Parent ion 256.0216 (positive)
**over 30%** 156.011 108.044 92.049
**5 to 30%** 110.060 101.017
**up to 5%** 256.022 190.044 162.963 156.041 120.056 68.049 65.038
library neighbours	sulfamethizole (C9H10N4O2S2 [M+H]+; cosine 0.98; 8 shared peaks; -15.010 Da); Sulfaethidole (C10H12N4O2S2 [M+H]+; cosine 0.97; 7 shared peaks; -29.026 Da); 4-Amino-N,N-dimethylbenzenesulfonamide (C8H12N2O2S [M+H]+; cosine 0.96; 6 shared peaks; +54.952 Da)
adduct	[M+H]+
formula	C9H9N3O2S2
fragments	156.011 C6H6NO2S+; 101.017 C3H5N2S+; 92.049 C6H6N+
class	Benzene and substituted derivatives / Benzenesulfonamides
name	sulfathiazole
smiles	Nc1ccc(S(=O)(=O)Nc2nccs2)cc1
instrument	Orbitrap ID-X
collision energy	30% (normalized)
